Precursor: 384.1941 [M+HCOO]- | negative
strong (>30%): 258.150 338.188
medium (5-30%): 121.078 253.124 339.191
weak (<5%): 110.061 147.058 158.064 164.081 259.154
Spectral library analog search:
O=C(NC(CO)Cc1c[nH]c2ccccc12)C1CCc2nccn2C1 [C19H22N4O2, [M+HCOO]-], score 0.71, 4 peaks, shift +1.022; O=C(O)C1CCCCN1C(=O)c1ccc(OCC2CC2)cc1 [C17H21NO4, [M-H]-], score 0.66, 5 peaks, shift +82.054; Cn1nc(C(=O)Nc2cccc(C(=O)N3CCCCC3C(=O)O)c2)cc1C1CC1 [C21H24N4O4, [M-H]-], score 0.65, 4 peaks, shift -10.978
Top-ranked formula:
C20H25N3O2
Which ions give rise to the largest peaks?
338.188 C20H24N3O2-, 258.150 C16H20NO2-, 253.124 C17H17O2-, 147.058 C8H7N2O-, 121.078 C7H9N2-
Which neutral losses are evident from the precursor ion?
CH2O2 (formic acid from the adduct) to 338.188
Chemical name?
N-[2-(oxolan-3-yl)-1-phenylethyl]-5H,6H,7H,8H-imidazo[1,5-a]pyridine-7-carboxamide
Which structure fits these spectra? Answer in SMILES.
c1cccc(C(CC2CCOC2)NC(=O)C2CCn3cncc3C2)c1
Which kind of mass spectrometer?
Bruker timsTOF Pro 2
Collision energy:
40 eV
CCS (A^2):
197.8
